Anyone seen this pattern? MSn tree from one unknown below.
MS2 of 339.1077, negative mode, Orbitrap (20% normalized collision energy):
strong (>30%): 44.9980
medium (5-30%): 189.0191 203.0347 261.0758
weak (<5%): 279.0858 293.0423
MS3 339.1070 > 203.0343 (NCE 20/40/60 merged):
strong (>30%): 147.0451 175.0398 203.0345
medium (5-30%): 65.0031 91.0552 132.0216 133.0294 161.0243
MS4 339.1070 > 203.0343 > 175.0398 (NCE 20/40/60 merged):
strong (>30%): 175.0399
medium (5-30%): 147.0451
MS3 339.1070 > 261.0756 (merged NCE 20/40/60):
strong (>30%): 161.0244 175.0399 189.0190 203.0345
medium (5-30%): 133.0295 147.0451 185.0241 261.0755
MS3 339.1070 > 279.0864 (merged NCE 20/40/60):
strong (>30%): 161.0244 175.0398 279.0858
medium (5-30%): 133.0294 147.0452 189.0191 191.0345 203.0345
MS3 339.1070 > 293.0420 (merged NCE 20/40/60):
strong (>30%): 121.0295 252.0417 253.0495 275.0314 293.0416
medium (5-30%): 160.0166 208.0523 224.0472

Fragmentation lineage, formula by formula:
C16H19O8- -(C5H12O4)-> C11H7O4- -(CO)-> C10H7O3-
C16H19O8- -(C2H6O3)-> C14H13O5-
C16H19O8- -(C2H4O2)-> C14H15O6-
ADDUCT	[M+HCOO]-
FORMULA	C15H18O6
NP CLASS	Shikimates and Phenylpropanoids / Coumarins / Simple coumarins
SMILES	OC(C)(C)C(O)C(O)c1cc2ccc(=O)oc2cc1OC
NAME	Angelitriol
